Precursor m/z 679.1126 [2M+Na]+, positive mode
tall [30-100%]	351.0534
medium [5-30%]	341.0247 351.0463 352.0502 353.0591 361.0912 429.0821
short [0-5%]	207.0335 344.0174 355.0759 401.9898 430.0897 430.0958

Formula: C15H12N4O3S
Smiles: c12cc([N+](=O)[O-])ccc1CCN2Cc1nnc(-c2cccs2)o1
Instrument: Bruker timsTOF Pro 2
Collision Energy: 40 eV
Ccs: 239.7
